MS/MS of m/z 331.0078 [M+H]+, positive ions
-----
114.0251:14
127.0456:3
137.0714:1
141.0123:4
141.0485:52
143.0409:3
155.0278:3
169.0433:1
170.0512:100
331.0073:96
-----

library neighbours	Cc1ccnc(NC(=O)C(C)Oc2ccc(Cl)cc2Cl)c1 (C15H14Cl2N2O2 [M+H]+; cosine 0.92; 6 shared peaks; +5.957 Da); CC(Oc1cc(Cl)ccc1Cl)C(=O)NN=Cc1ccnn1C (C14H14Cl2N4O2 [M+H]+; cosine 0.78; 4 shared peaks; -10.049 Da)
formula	C13H12Cl2N2O2S
precursor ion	C13H13Cl2N2O2S+
fragments	170.0512 C7H10N2OS+, 141.0485 C6H9N2S+, 141.0123 C5H5N2OS+, 114.0251 C4H6N2S+
smiles	Cc1ncsc1NC(=O)C(C)Oc1ccc(Cl)cc1Cl
name	2-(2,4-dichlorophenoxy)-N-(4-methyl-1,3-thiazol-5-yl)propanamide
instrument	Bruker timsTOF Pro 2
collision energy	20 eV
